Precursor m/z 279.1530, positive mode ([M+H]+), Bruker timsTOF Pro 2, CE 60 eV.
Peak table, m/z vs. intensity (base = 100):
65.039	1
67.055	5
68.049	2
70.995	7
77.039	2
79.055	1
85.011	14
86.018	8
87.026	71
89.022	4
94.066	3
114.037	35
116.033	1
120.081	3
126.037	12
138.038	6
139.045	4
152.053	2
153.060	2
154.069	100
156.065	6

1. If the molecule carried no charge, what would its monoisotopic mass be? 278.1453
2. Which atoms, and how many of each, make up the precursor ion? C15H23N2OS+
3. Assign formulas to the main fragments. 154.069 C8H12NS+; 138.038 C7H8NS+; 114.037 C5H8NS+
4. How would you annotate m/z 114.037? C5H8NS+
5. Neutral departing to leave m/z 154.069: C7H11NO
6. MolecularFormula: C15H22N2OS
7. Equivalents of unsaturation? 6
8. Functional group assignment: amide, thiazole
9. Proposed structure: Cc1nc(C(C)(C)NC(=O)CC2C=CCC2)sc1C
10. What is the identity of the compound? 2-(cyclopent-2-en-1-yl)-N-[2-(4,5-dimethyl-1,3-thiazol-2-yl)propan-2-yl]acetamide
